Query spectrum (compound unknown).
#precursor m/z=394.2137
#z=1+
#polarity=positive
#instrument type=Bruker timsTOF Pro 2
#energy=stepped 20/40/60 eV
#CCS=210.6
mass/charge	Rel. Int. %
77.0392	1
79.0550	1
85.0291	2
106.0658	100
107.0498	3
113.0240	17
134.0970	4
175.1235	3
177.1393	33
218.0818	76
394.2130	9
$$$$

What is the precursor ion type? [M+H]+. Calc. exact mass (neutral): 393.2052. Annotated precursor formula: C23H28N3O3+. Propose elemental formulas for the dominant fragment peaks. 218.0818 C12H12NO3+; 177.1393 C11H17N2+; 134.0970 C9H12N+; 113.0240 C5H5O3+; 106.0658 C7H8N+. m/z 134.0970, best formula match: C9H12N+. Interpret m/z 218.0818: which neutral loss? C11H16N2. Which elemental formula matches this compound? C23H27N3O3. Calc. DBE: 12. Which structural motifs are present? carboxylic acid; amide; tertiary amine; aniline nitrogen; benzene ring; piperazine. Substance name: rac-(1R,2R)-2-[(4-{[4-(3-methylphenyl)piperazin-1-yl]methyl}phenyl)carbamoyl]cyclopropane-1-carboxylic acid. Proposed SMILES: Cc1cccc(N2CCN(Cc3ccc(NC(=O)C4CC4C(=O)O)cc3)CC2)c1.
